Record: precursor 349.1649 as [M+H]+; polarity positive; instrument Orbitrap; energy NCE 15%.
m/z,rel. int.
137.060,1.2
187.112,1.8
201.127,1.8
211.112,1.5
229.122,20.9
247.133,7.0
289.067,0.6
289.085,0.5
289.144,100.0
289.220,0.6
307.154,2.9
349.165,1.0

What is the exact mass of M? 348.1573
Formula: C19H24O6
Which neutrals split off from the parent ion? C2H4O2 (acetic acid) to 289.144
What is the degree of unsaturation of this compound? 8
Structural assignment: CC(=O)OC1CCC(C)C2(C)C(OC(C)=O)c3c(C)coc3C(=O)C12
